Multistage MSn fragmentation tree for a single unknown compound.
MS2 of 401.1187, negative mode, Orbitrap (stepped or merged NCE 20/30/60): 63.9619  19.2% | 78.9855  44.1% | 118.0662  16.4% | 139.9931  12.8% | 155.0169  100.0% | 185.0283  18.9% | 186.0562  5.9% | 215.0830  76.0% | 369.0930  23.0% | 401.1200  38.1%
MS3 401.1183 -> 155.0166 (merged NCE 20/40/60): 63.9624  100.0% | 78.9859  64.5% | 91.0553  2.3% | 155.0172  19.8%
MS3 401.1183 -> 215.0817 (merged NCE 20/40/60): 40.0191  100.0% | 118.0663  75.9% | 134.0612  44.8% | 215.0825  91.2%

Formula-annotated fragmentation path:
C20H21N2O5S- -(C13H14N2O3)-> C7H7O2S-
C20H21N2O5S- -(C8H10O3S)-> C12H11N2O2-
Precursor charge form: [M-H]-
Predicted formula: C20H22N2O5S
Compound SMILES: COc1ccc(S(C)(=O)=O)cc1C(=O)NC1CCN(Cc2ccccc2)C1=O
